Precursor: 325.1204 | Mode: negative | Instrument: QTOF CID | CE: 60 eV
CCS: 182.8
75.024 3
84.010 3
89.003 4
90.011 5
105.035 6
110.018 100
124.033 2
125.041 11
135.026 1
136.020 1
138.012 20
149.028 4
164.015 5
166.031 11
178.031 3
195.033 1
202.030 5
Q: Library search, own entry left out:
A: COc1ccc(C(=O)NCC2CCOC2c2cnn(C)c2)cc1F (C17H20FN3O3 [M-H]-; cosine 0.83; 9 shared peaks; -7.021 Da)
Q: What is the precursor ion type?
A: [M-H]-
Q: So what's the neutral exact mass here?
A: 326.1278
Q: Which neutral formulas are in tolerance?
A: C15H19FN2O5 (-0.4 ppm), C18H18N2O4 (+3.1 ppm), C10H22N4O6S (+5.1 ppm), C13H24F2N2OS2 (-6.5 ppm), C11H20F6N2S (+7.8 ppm); 54 CHNOPSFCl formulas within 10 ppm
Q: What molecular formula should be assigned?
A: C15H19FN2O5
Q: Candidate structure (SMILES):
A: COc1ccc(C(=O)N2CC(O)C(N(C)CC(=O)O)C2)cc1F
